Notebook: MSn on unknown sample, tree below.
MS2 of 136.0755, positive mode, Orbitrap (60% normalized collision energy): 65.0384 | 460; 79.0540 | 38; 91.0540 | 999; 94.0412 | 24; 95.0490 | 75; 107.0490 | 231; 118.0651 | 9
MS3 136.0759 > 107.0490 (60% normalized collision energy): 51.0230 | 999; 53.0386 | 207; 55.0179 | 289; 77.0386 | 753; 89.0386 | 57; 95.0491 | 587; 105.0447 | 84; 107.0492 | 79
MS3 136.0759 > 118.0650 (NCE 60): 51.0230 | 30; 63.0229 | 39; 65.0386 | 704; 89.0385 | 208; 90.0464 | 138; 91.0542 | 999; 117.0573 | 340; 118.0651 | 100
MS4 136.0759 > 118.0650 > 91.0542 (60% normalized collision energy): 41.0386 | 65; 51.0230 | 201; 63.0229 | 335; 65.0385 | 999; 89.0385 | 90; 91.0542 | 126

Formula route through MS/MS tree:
C8H10NO+ -(CH3N)-> C7H7O+
C8H10NO+ -(H2O)-> C8H8N+ -(CHN)-> C7H7+
1. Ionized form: [M+H-H2O]+
2. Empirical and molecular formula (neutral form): C8H11NO2
3. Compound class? Phenols / 1-hydroxy-2-unsubstituted benzenoids
4. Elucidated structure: NCC(O)c1ccc(O)cc1
5. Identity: Octopamine
